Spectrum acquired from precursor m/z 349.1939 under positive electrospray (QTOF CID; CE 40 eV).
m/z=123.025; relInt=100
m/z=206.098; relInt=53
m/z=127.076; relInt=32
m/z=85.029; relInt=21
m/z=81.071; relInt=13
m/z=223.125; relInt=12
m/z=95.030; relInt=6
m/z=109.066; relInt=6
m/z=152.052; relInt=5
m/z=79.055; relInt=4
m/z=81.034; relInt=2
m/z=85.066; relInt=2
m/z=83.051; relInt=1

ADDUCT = [M+H]+
FORMULA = C19H25FN2O3
PRECURSOR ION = C19H26FN2O3+
RDBE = 8
GROUPS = amide, benzene ring, piperidine, aryl fluoride
SMILES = O=C(CCC1CCCO1)NC1CCN(C(=O)c2ccccc2F)CC1
NAME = N-[1-(2-fluorobenzoyl)piperidin-4-yl]-3-(oxolan-2-yl)propanamide
